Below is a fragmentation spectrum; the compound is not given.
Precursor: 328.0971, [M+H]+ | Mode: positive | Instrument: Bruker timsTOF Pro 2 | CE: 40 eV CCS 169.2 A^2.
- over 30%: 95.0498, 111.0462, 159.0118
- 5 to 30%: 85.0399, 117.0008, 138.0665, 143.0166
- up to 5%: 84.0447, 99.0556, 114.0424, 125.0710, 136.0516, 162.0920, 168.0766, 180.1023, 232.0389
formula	C13H17N3O5S
smiles	Cc1cc(S(=O)(=O)N2CCOC(c3nnc(C)o3)C2)c(C)o1
